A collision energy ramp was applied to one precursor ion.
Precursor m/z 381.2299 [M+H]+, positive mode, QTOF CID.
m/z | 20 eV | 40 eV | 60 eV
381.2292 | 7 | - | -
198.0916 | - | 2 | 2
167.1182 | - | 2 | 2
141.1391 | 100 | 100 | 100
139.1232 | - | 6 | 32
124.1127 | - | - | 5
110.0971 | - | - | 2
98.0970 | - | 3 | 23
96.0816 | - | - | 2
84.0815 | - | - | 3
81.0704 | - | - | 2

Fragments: 141.1391 C8H17N2+, 139.1232 C8H15N2+, 98.0970 C6H12N+
Formula: C22H28N4O2
Smiles: c1cccc(=O)n1Cc1ccc(CNC(=O)N2CCN3CCCCC3C2)cc1
Name: N-({4-[(2-oxo-1,2-dihydropyridin-1-yl)methyl]phenyl}methyl)-octahydro-1H-pyrido[1,2-a]pyrazine-2-carboxamide
